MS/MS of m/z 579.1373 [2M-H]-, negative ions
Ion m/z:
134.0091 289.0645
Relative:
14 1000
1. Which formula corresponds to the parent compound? C14H14N2O3S
2. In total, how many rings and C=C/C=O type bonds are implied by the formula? 9
3. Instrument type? Bruker timsTOF Pro 2
4. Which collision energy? 20 eV
5. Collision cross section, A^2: 226.5
